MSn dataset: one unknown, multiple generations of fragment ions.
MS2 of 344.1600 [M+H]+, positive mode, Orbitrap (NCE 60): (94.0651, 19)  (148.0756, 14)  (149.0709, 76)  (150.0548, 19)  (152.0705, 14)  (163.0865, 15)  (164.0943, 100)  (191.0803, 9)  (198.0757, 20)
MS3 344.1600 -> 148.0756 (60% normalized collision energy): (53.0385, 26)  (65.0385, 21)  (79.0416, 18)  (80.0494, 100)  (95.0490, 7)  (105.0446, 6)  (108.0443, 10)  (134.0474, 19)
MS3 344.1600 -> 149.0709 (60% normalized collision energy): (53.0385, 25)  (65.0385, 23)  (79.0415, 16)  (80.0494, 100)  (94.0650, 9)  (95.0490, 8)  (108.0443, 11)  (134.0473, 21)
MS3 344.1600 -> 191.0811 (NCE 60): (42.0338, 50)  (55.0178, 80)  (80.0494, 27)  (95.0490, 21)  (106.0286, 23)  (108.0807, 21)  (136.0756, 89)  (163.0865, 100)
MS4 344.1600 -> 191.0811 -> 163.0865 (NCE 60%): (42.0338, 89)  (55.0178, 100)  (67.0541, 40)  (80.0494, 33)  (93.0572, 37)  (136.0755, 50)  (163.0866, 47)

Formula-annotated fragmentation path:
C18H22N3O4+ -(C9H12N2O3)-> C9H10NO+
C18H22N3O4+ -(C10H13NO3)-> C8H9N2O+
C18H22N3O4+ -(C8H11NO2)-> C10H11N2O2+ -(CO)-> C9H11N2O+
Assigned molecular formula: C18H21N3O4. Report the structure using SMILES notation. CN1CCOc2ccc(NC(=O)c3coc(C4CCOCC4)n3)cc21.
